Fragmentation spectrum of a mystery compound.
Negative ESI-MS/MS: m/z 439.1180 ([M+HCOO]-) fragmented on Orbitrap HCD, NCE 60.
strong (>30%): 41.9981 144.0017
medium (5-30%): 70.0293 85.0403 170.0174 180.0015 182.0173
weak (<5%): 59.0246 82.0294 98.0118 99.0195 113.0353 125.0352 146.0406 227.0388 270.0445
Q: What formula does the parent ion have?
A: C19H21ClFN4O5-
Q: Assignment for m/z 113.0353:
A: C4H5N2O2-
Q: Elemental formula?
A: C18H20ClFN4O3
Q: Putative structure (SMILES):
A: C1CN(c2ccc(F)c(Cl)c2)C(=O)C1NC(=O)NC1CC(=O)N(C2CC2)C1
